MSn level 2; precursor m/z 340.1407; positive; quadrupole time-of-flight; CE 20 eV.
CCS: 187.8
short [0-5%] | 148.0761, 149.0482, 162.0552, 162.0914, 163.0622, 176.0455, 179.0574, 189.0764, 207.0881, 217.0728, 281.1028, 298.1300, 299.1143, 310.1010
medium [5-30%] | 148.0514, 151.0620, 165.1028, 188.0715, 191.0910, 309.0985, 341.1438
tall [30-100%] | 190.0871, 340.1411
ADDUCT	[M+H]+
NEUTRAL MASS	339.1331
PRECURSOR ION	C17H18N5O3+
FRAGMENTS	309.0985 C16H13N4O3+; 281.1028 C15H13N4O2+; 190.0871 C11H12NO2+; 188.0715 C11H10NO2+; 165.1028 C9H13N2O+; 151.0620 C6H7N4O+; 148.0514 C7H6N3O+
FORMULA	C17H17N5O3
RDBE	12
GROUPS	lactam; methoxy; aniline nitrogen; benzene ring; pyrimidine
SMILES	COc1ccc(N2CC(Nc3ncnc4onc(C)c34)CC2=O)cc1
